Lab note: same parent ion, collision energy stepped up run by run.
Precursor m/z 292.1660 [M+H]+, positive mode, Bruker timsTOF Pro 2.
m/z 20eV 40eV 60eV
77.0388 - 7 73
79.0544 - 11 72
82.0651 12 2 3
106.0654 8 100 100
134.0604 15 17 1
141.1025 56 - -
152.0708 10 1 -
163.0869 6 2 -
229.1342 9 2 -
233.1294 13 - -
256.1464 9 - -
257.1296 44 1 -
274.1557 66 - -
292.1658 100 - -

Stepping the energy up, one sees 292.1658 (C15H22N3O3+) lose its lead to 106.0654 (C7H8N+).
formula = C15H21N3O3
smiles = C1N(C(=O)c2ccc(C)c(C)n2)CCCC1(O)CC(N)=O
name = 2-[1-(5,6-dimethylpyridine-2-carbonyl)-3-hydroxypiperidin-3-yl]acetamide
